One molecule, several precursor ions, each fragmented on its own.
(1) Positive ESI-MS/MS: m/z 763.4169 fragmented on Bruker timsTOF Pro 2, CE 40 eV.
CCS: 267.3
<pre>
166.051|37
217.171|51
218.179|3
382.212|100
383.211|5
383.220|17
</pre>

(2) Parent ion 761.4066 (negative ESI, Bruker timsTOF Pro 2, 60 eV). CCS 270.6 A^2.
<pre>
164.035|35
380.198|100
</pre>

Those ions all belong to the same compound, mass 381.2048 from 763.4169 as [2M+H]+; 381.2069 from 761.4066 as [2M-H]-.
1. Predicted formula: C22H27N3O3
2. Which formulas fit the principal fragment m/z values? from the [2M+H]+ precursor, 382.212 C22H28N3O3+; 217.171 C14H21N2+; 166.051 C8H8NO3+
3. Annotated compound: 1-(2-{7-benzyl-2,7-diazaspiro[4.4]nonan-2-yl}-2-oxoethyl)-4-hydroxy-6-methyl-1,2-dihydropyridin-2-one
4. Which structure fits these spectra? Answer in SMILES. C1CC2(CCN(C(=O)Cn3c(C)cc(O)cc3=O)C2)CN1Cc1ccccc1
